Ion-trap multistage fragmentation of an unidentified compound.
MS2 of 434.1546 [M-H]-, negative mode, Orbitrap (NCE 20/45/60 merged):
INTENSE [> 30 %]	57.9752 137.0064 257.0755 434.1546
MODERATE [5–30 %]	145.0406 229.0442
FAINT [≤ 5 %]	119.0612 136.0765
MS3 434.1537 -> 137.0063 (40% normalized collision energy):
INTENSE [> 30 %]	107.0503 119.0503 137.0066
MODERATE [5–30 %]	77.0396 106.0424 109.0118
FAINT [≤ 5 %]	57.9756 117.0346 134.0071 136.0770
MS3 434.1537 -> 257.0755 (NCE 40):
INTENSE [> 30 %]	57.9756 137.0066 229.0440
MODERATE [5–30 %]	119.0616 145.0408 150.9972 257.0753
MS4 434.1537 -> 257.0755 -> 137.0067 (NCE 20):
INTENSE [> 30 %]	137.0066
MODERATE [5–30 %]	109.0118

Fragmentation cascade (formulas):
C24H24N3O3S- -(C10H11NO2)-> C14H13N2OS-
Q: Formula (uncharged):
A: C24H25N3O3S
Q: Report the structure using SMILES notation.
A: COc1ccccc1CCNC(=O)C1CCCc2sc(NC(=O)c3ccccc3)nc21
